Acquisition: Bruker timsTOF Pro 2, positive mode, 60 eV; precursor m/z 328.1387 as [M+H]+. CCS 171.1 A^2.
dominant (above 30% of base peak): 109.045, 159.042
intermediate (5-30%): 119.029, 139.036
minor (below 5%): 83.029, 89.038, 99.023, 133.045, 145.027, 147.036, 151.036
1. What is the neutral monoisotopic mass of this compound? 327.1307
2. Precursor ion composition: C14H17F3N5O+
3. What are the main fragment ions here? 159.042 C8H6F3+; 139.036 C8H5F2+; 119.029 C8H4F+; 109.045 C7H6F+
4. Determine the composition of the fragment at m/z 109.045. C7H6F+
5. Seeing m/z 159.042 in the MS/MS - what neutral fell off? C6H11N5O
6. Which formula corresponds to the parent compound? C14H16F3N5O
7. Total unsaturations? 8
8. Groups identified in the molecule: aniline nitrogen; benzene ring; trifluoromethyl
9. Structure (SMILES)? O1CCCN(c2nnnn2Cc2ccc(C(F)(F)F)cc2)CC1
